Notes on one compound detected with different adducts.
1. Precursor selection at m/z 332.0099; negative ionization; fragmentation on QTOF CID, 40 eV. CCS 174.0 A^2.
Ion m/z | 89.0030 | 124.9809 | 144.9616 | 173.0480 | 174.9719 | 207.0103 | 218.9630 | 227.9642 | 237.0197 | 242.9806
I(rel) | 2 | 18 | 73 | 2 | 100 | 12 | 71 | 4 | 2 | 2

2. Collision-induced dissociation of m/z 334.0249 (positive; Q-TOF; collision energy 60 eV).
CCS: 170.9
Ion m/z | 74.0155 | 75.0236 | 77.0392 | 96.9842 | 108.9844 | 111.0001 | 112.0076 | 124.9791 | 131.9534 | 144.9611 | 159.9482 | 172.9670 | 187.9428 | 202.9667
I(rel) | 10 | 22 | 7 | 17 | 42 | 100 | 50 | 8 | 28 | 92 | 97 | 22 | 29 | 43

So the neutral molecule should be 333.0172 from 332.0099 as [M-H]-, 333.0176 from 334.0249 as [M+H]+.
- Determine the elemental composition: C13H13Cl2NO5
- Assign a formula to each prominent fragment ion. from the [M-H]- precursor, 227.9642 C9H4Cl2NO2-; 174.9719 C7H5Cl2O-; 144.9616 C6H3Cl2-; 124.9809 C6H2ClO-
- Structure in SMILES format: COc1c(Cl)cc(C(=O)N2CCOCC2C(=O)O)cc1Cl
